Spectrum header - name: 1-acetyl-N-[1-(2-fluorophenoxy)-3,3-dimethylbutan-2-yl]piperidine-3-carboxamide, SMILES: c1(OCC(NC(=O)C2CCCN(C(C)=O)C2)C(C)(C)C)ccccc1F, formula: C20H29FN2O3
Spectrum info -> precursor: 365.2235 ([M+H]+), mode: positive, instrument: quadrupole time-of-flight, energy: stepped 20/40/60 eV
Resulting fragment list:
LOW ABUNDANCE [<5%] at m/z 69.070 [C5H9+],83.085 [C6H11+],139.056 [C8H8FO+],253.191 [C14H25N2O2+].
LESS ABUNDANT [5-30%] at m/z 111.092 [C6H11N2+],126.092 [C7H12NO+],154.087 [C8H12NO2+],212.145 [C12H19FNO+].
ABUNDANT [>30%] at m/z 84.081 [C5H10N+],112.076 [C6H10NO+],153.103,365.224 [C20H30FN2O3+].
